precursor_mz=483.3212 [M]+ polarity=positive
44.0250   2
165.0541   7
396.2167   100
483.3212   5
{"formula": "C29H43N2O4+", "fragments": "396.2167 C24H30NO4+", "class": "Benzene and substituted derivatives / Anilides", "smiles": "CCCCCCCCOc1ccccc1C(=O)Nc1ccc(C(=O)OCC[N+](C)(CC)CC)cc1", "name": "Otilonium", "instrument": "Orbitrap ID-X", "collision_energy": "NCE 30%"}
